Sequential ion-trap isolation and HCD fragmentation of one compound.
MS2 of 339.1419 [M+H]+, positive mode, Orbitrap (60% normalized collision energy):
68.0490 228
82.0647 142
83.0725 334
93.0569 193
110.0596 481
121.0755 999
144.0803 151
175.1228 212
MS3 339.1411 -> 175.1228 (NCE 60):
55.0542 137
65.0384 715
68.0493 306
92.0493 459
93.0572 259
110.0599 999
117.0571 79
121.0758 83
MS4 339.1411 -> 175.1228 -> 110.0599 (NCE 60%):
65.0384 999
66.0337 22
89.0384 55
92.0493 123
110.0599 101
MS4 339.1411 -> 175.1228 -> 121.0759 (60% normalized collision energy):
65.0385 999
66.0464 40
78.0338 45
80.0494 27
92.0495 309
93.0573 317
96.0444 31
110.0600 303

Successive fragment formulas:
C16H18F3N4O+ -(C5H3F3N2O)-> C11H15N2+ -(C4H6)-> C7H9N2+
{"formula": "C16H17F3N4O", "smiles": "FC(F)(F)c1ccnc(OC2CCN(Cc3ccccn3)CC2)n1"}
